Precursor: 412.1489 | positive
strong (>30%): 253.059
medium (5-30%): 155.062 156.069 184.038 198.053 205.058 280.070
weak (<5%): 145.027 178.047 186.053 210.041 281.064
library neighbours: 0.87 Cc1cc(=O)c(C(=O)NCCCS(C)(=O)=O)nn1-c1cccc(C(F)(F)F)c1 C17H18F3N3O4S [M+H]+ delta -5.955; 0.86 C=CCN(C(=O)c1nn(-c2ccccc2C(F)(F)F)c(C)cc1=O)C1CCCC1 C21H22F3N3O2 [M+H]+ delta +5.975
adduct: [M+H]+
formula: C19H20F3N3O4
fragments: 253.059 C12H8F3N2O+, 210.041 C10H5F3N2+, 145.027 C7H4F3+
groups: amide; alcohol; benzene ring; trifluoromethyl
smiles: Cc1cc(=O)c(C(=O)NC2(CCO)CCOC2)nn1-c1cccc(C(F)(F)F)c1
instrument: Bruker timsTOF Pro 2
collision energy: 60 eV
ccs: 192.8
